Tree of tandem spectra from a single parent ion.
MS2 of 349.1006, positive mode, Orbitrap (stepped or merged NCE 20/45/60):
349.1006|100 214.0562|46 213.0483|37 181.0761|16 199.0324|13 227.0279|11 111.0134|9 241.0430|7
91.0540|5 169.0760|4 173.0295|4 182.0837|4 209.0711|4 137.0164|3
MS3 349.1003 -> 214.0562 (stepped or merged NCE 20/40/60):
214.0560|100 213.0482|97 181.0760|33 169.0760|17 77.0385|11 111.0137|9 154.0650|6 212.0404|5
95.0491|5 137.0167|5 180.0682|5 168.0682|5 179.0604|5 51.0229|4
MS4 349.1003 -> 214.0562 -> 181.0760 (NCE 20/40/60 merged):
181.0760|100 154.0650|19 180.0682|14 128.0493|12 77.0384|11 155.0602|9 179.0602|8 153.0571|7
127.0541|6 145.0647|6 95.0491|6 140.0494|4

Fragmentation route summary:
C20H17N2O2S+ -(C8H7O2)-> C12H10N2S+ -(HS)-> C12H9N2+
ADDUCT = [M+H]+
FORMULA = C20H16N2O2S
SMILES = Cc1ccc(OC(=O)c2cc3c(C)nn(-c4ccccc4)c3s2)cc1
